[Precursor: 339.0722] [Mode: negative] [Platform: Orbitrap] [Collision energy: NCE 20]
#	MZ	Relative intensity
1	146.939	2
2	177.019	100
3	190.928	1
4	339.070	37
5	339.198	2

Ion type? [M-H]-. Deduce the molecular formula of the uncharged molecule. C15H16O9. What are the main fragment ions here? 177.019 C9H5O4-. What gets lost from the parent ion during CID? C6H10O5 (an anhydrohexose) to 177.019. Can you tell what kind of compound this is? Phenylpropanoids and polyketides > Coumarins and derivatives > Coumarin glycosides. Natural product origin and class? Shikimates and Phenylpropanoids / Coumarins. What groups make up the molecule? phenol, alcohol, glycoside, benzene ring. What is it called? Esculin. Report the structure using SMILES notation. O=c1ccc2cc(OC3OC(CO)C(O)C(O)C3O)c(O)cc2o1. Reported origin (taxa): Fraxinus ornus, Fraxinus longicuspis, Taraxacum officinale, Olea europaea and others.
